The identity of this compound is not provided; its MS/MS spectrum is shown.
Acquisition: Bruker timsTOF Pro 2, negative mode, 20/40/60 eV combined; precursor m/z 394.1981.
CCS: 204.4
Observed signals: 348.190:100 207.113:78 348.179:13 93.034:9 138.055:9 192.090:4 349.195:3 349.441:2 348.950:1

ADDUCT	[M+HCOO]-
FORMULA	C18H27N3O4
SMILES	Cc1cc(C(=O)N2CCN(C(=O)NC3CCC(O)CC3)CC2)c(C)o1
